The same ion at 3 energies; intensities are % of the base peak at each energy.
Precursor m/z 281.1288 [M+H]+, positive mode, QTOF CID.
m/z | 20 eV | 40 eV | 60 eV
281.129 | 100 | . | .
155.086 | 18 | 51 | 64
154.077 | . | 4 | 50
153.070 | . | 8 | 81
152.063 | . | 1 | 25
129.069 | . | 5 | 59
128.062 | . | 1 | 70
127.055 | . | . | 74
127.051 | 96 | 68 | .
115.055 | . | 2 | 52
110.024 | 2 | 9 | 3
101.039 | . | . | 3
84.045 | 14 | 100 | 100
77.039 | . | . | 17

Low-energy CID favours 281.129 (C17H17N2O2+), whereas high-energy CID favours 84.045 (C4H6NO+).
fragments	155.086 C12H11+; 154.077 C12H10+; 153.070 C12H9+; 152.063 C12H8+; 129.069 C10H9+; 128.062 C10H8+; 127.055 C10H7+; 127.051 C5H7N2O2+
formula	C17H16N2O2
smiles	Cc1ncoc1C(=O)NC(C)c1ccc2ccccc2c1
name	4-methyl-N-[1-(naphthalen-2-yl)ethyl]-1,3-oxazole-5-carboxamide
